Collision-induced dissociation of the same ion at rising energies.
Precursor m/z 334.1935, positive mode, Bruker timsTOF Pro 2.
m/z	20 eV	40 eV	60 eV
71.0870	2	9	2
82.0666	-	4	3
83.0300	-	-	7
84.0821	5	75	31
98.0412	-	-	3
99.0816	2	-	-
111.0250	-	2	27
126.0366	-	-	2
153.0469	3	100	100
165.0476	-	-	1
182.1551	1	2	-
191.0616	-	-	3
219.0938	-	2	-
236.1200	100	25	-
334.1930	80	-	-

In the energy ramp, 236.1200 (C12H15FN3O+) starts as the base peak and 153.0469 (C7H6FN2O+) ends as it.
Which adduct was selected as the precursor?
[M+H]+
Assigned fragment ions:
236.1200 C12H15FN3O+, 153.0469 C7H6FN2O+, 84.0821 C5H10N+
What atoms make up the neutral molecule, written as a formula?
C18H24FN3O2
Compound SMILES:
c1(F)ccc2oc(NC3CCN(C(=O)C(CC)CC)CC3)nc2c1
Proper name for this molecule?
2-ethyl-1-{4-[(5-fluoro-1,3-benzoxazol-2-yl)amino]piperidin-1-yl}butan-1-one
